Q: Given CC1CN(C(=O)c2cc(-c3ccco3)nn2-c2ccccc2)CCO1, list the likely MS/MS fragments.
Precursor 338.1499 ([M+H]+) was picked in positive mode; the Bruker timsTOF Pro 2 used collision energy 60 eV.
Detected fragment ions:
| m/z | rel. int. |
|---|---|
| 106.0296 | 52 |
| 127.0550 | 58 |
| 128.0569 | 48 |
| 154.0660 | 100 |
| 155.0627 | 46 |
| 179.0610 | 94 |
| 237.0661 | 39 |
Ion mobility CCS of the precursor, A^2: 182.1
